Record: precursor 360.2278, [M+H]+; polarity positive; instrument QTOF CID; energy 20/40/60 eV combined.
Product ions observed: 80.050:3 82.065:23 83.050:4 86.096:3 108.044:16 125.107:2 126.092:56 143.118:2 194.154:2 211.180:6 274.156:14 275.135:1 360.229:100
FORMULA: C20H29N3O3
SMILES: O=C(CC1CCN(C(=O)CCc2ccc(=O)[nH]c2)CC1)NC1CCCC1
